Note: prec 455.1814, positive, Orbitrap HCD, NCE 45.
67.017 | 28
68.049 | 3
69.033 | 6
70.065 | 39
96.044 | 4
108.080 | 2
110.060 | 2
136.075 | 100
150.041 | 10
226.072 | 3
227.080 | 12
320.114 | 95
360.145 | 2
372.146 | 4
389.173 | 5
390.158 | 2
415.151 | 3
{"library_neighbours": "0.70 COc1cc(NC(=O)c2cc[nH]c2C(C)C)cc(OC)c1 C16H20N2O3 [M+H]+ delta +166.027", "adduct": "[M+H]+", "candidate_formulas": "C25H22N6O3 (-2.7 ppm), C12H29F3N8O3S2 (-3.3 ppm), C19H27ClF4N4O2 (-3.8 ppm), C24H29ClF2O4 (+4.1 ppm); 123 CHNOPSFCl formulas within 5 ppm", "formula": "C25H22N6O3", "fragments": "389.173 C21H21N6O2+, 320.114 C17H14N5O2+, 150.041 C5H4N5O+, 136.075 C8H10NO+, 96.044 C5H6NO+, 70.065 C4H8N+, 69.033 C4H5O+, 67.017 C4H3O+", "smiles": "CC#CC(=O)N1CCC(n2c(=O)n(-c3ccc(Oc4ccccc4)cc3)c3c(N)ncnc32)C1", "name": "Tirabrutinib"}
